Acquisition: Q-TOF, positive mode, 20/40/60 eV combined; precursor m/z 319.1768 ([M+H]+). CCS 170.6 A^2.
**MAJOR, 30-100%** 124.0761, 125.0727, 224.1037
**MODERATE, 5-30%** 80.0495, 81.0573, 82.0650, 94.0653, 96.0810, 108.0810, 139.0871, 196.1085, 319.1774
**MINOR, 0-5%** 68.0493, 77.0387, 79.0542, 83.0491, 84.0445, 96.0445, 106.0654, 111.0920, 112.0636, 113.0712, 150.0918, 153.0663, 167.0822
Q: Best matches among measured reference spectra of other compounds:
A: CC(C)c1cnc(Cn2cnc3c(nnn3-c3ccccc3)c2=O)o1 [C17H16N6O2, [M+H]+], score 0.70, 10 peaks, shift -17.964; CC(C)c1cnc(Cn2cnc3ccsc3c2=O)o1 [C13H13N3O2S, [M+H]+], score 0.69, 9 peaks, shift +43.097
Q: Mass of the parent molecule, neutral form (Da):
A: 318.1692
Q: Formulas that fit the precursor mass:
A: C16H22N4O3 (+1.0 ppm), C9H22N10OS (-1.1 ppm), C11H25F3N4OS (-1.9 ppm), C13H26ClF3N2O (+3.0 ppm), C11H23ClN8O (+3.7 ppm); 24 CHNOPSFCl formulas within 10 ppm
Q: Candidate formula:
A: C16H22N4O3
Q: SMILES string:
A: Cn1cccc1C1COCCN1Cc1cc(=O)n(C)c(=O)n1C
